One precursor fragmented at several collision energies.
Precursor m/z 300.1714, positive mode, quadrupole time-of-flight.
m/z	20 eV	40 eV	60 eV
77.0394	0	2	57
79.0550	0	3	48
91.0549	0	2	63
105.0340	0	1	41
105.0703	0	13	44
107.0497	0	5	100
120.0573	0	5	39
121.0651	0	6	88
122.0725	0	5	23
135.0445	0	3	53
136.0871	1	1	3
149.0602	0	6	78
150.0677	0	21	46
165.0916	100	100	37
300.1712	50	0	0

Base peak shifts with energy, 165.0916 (C10H13O2+) first, then 107.0497 (C7H7O+) at the top of the ramp.
ADDUCT: [M+H]+
FRAGMENTS: 165.0916 C10H13O2+, 149.0602 C9H9O2+, 135.0445 C8H7O2+, 122.0725 C6H8N3+, 121.0651 C8H9O+, 120.0573 C6H6N3+, 107.0497 C7H7O+, 105.0703 C8H9+
FORMULA: C17H21N3O2
SMILES: c1(OC)c(OC)ccc(CNc2ncnc3c2CCC3)c1C
